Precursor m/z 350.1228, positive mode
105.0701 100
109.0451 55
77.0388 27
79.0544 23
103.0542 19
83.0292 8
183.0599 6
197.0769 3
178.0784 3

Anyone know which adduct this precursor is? [M+H]+
Proposed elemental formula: C18H20FNO3S
Which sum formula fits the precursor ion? C18H21FNO3S+
Determine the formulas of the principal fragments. 109.0451 C7H6F+; 105.0701 C8H9+; 103.0542 C8H7+; 79.0544 C6H7+; 77.0388 C6H5+
Hallmark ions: 109.0451 = fluorobenzyl; 77.0388 = phenyl
Structural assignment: Cc1cccc(CS(=O)(=O)CC(=O)N(C)Cc2ccccc2F)c1
MS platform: Bruker timsTOF Pro 2
Collision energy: 60 eV
CCS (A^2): 173.9
